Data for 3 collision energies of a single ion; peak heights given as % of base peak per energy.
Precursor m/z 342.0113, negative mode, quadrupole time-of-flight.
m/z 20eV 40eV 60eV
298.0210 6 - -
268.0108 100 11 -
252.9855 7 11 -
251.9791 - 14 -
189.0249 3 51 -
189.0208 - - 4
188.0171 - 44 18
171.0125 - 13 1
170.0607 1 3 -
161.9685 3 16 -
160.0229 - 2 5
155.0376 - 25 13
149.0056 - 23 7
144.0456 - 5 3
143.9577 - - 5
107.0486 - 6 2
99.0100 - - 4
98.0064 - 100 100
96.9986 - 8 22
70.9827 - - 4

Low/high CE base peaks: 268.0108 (C11H10NO3S2-) / 98.0064 (C4H4NS-).
{"adduct": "[M-H]-", "fragments": "268.0108 C11H10NO3S2-, 251.9791 C10H6NO3S2-, 171.0125 C7H7O3S-, 161.9685 C4H4NO2S2-, 98.0064 C4H4NS-", "formula": "C13H13NO6S2", "smiles": "COc1cc(S(=O)(=O)Nc2ccsc2)cc(C(=O)O)c1OC", "name": "2,3-dimethoxy-5-[(thiophen-3-yl)sulfamoyl]benzoic acid"}
